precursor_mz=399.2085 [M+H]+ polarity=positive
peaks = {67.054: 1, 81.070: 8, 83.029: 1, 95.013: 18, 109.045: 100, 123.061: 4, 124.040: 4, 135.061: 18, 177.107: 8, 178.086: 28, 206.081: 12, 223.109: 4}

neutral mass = 398.2006
formula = C23H27FN2O3
fragments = 206.081 C11H12NO3+; 178.086 C10H12NO2+; 177.107 C12H14F+; 135.061 C9H8F+; 123.061 C8H8F+; 109.045 C7H6F+; 95.013 C5H3O2+; 81.070 C6H9+
smiles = o1cccc1C(=O)N1CCC(C(=O)NC(c2ccccc2F)C2CCCC2)CC1
name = N-[cyclopentyl(2-fluorophenyl)methyl]-1-(furan-2-carbonyl)piperidine-4-carboxamide
instrument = Bruker timsTOF Pro 2
collision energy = 40 eV
ccs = 195.1
